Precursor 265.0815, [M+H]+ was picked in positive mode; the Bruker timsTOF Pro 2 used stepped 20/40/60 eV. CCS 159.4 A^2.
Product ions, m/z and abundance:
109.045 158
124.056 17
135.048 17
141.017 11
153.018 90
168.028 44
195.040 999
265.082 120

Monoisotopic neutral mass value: 264.0733. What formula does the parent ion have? C13H14FN2OS+. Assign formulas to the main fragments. 195.040 C9H8FN2S+, 109.045 C7H6F+. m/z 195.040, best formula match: C9H8FN2S+. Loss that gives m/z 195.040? C4H6O. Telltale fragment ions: 109.045 = fluorobenzyl. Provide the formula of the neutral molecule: C13H13FN2OS. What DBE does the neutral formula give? 8. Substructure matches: amide; benzene ring; thiazole; aryl fluoride. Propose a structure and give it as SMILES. CC(C)C(=O)Nc1nc(-c2ccc(F)cc2)cs1.
